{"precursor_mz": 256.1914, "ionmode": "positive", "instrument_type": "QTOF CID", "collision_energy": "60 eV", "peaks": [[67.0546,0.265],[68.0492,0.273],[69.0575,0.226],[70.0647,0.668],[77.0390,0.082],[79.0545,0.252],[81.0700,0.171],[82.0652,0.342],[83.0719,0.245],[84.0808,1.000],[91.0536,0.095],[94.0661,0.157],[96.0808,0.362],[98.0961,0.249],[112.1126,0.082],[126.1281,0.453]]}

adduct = [M+H]+
neutral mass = 255.1834
candidate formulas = C14H25NO3 (+2.7 ppm), C12H22FN5 (-7.1 ppm), C7H22FN7O2 (+8.7 ppm)
formula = C14H25NO3
fragments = 126.1281 C8H16N+; 96.0808 C6H10N+; 84.0808 C5H10N+; 82.0652 C5H8N+; 79.0545 C6H7+; 70.0647 C4H8N+; 68.0492 C4H6N+; 67.0546 C5H7+
smiles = C(=O)(COCC1CC1)N1CCC(CO)(C(C)C)C1
